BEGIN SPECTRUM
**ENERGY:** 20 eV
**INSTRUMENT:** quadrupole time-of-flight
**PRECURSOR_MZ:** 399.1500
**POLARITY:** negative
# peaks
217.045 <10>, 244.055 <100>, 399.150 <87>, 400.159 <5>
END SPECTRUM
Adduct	[M-H]-
Formula	C20H24N4O3S
Precursor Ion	C20H23N4O3S-
Smiles	CC1(CNC(=O)Nc2nc(-c3ccc4c(c3)CCC(=O)N4)cs2)CCOCC1
